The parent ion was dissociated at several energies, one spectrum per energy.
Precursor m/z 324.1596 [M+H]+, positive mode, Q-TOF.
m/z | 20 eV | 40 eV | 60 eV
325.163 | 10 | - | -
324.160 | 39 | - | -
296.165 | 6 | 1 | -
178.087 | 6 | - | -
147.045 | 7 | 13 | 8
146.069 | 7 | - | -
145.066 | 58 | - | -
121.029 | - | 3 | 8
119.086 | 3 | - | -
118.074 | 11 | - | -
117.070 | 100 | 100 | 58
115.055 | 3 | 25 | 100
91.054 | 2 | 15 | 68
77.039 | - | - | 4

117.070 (C9H9+) rules the low-energy spectrum, and 115.055 (C9H7+) rules the high-energy one.
Fragments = 147.045 C9H7O2+; 145.066 C10H9O+; 117.070 C9H9+; 115.055 C9H7+; 91.054 C7H7+
Formula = C20H21NO3
Smiles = CN(CC1COc2ccccc2O1)C(=O)C1(c2ccccc2)CC1
